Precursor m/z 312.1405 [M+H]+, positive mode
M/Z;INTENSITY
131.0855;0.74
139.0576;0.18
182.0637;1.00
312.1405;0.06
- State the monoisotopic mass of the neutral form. 311.1344
- Formulas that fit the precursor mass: C19H18FNO2 (+3.4 ppm), C19H21NOS (-3.7 ppm), C12H26NO4PS (+3.9 ppm), C11H23ClFN5S (-4.7 ppm), C9H16F3N7O2 (+4.7 ppm); 18 CHNOPSFCl formulas within 5 ppm
- Provide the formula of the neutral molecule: C19H21NOS
- Formula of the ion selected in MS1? C19H22NOS+
- Fragment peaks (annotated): 182.0637 C9H12NOS+, 139.0576 C8H11S+, 131.0855 C10H11+
- Please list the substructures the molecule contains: amide, benzene ring, thiophene
- Write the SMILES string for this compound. O=C(NC1CCCc2ccccc21)c1csc2c1CCCC2
- Instrument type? Orbitrap ID-X
- Energy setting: NCE 20
